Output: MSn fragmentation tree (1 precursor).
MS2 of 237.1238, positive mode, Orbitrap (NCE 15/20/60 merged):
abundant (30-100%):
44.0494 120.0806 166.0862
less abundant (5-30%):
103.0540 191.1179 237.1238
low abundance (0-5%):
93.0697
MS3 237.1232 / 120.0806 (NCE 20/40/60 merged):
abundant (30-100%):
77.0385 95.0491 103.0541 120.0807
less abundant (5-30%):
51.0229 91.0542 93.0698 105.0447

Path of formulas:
C12H17N2O3+, minus C4H7NO3 gives C8H10N+
Adduct	[M+H]+
Formula	C12H16N2O3
Name	Ala-phe
Smiles	c1cccc(CC(NC(=O)C(C)N)C(=O)O)c1
